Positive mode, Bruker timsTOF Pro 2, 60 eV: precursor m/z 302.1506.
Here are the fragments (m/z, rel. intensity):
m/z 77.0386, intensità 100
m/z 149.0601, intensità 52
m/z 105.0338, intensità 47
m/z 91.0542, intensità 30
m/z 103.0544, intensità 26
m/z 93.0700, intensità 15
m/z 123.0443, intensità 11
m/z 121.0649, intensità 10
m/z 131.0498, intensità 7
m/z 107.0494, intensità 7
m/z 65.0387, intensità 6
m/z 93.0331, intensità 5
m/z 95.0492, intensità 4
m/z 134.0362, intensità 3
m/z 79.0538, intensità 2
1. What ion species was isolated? [M+H]+
2. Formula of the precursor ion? C16H20N3O3+
3. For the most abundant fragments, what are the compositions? 149.0601 C9H9O2+, 105.0338 C7H5O+, 103.0544 C8H7+, 91.0542 C7H7+, 77.0386 C6H5+
4. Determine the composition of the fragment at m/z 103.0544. C8H7+
5. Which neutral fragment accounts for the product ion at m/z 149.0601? C7H11N3O
6. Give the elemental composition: C16H19N3O3
7. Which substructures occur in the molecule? alcohol, secondary amine, benzene ring, pyrazole
8. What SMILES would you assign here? OC1CC(NCc2cccc3c2OCCO3)C1n1cccn1
